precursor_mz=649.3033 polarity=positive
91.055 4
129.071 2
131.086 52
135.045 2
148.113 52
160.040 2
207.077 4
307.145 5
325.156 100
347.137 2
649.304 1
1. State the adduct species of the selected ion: [2M+H]+
2. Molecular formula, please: C19H20N2O3
3. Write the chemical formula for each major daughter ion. 325.156 C19H21N2O3+; 307.145 C19H19N2O2+; 207.077 C10H11N2O3+; 148.113 C10H14N+; 131.086 C10H11+
4. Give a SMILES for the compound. c1ccc(C(=O)O)cc1CNC(=O)NCC1CC1c1ccccc1
5. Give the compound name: 3-{[({[(1R,2R)-2-phenylcyclopropyl]methyl}carbamoyl)amino]methyl}benzoic acid
6. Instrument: Bruker timsTOF Pro 2
7. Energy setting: stepped 20/40/60 eV
8. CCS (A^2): 239.7
